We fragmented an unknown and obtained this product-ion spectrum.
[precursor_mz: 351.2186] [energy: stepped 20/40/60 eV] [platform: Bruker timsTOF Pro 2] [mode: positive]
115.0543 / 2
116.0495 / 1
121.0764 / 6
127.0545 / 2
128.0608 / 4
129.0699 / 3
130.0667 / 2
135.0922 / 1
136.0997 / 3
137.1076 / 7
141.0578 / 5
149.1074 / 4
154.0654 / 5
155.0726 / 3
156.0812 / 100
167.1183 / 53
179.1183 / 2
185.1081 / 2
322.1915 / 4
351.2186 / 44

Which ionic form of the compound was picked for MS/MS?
[M+H]+
What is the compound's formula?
C21H26N4O
Which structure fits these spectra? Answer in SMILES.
CCn1ccnc1C1OCCC1CNCc1ccc2nc(C)ccc2c1
Name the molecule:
{[(2R,3S)-2-(1-ethyl-1H-imidazol-2-yl)oxolan-3-yl]methyl}[(2-methylquinolin-6-yl)methyl]amine
